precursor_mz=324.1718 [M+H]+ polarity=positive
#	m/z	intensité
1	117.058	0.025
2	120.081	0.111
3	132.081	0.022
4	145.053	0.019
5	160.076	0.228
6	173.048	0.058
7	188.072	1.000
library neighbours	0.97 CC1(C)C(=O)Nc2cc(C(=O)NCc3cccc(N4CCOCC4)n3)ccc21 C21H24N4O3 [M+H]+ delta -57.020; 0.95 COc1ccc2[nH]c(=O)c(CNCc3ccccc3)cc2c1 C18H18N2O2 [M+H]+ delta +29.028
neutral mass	323.1634
formula	C19H21N3O2
fragments	188.072 C11H10NO2+; 173.048 C10H7NO2+; 160.076 C10H10NO+; 120.081 C8H10N+
smiles	Cc1ccc(C(C)NC(=O)c2ccc3c(c2)C(C)(C)C(=O)N3)nc1
instrument	Bruker timsTOF Pro 2
collision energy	40 eV
ccs	187.0
